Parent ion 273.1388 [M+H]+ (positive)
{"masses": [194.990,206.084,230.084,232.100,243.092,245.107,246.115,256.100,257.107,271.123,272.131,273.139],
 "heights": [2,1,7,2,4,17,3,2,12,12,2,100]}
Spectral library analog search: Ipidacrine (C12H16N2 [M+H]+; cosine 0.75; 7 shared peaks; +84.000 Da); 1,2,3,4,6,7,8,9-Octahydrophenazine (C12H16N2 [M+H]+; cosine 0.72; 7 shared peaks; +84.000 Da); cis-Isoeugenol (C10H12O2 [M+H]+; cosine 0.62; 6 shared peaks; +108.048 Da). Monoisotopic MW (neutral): 272.1313. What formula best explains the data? C19H16N2. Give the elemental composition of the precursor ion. C19H17N2+. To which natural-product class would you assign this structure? Alkaloids; Tryptophan alkaloids. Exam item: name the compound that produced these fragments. Sempervirene. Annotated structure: c1ccc2c3ccn4cc5c(cc4c-3nc2c1)CCCC5. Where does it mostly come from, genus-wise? Gelsemium. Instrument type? Orbitrap ID-X. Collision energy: stepped or merged NCE 20/60/75.
